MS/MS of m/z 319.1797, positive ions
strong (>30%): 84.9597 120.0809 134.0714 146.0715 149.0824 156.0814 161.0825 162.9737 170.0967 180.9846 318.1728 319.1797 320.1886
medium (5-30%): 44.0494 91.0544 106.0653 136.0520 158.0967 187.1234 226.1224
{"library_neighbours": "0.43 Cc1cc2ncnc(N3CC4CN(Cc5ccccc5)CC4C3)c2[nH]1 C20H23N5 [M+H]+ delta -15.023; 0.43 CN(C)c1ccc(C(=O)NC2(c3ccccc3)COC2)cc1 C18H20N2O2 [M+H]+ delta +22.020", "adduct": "[M]+", "formula": "C19H21N5", "precursor_ion": "C19H21N5+", "fragments": "318.1728 C19H20N5+, 156.0814 C11H10N+, 134.0714 C7H8N3+", "smiles": "Cc1cc(N2CCN(c3nccc4ccccc34)CC2)nc(C)n1", "name": "1-[4-(2,6-Dimethylpyrimidin-4-yl)piperazin-1-yl]isoquinoline", "instrument": "Orbitrap ID-X", "collision_energy": "merged NCE 20/30/60"}
